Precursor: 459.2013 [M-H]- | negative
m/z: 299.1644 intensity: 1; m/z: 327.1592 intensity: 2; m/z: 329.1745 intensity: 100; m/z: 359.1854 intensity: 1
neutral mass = 460.2097
candidate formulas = C29H30ClFN2 (+0.9 ppm), C25H31F2N2O2P (-1.2 ppm), C25H32O8 (-2.5 ppm); 94 CHNOPSFCl formulas within 5 ppm
formula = C25H32O8
precursor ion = C25H31O8-
fragments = 329.1745 C20H25O4-
class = Lipids and lipid-like molecules > Steroids and steroid derivatives > Pregnane steroids
smiles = C1CC2C3CCC4=CC(=O)C=CC4(C)C3C(O)CC2(C)C1(O)C(=O)COC(=O)CCC(=O)O
name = Prednisolone hemisuccinate
instrument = Orbitrap ID-X
collision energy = NCE 20
